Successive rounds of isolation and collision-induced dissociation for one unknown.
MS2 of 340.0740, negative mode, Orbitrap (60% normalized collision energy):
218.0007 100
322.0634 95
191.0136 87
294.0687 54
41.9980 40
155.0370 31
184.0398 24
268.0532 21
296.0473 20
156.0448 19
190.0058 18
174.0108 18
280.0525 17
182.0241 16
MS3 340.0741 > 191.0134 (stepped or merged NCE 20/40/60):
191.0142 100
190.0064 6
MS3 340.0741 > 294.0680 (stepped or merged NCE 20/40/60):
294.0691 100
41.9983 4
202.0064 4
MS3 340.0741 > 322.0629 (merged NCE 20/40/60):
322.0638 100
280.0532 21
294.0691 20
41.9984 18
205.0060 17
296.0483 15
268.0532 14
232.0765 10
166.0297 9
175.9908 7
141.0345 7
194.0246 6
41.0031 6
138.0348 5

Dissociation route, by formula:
C19H15ClNO3- -(CH2O2)-> C18H13ClNO-
C19H15ClNO3- -(H2O)-> C19H13ClNO2-
{"adduct": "[M-H]-", "formula": "C19H16ClNO3", "smiles": "Cc1cccc(C(=O)Nc2ccc(-c3ccc(CO)o3)c(Cl)c2)c1"}
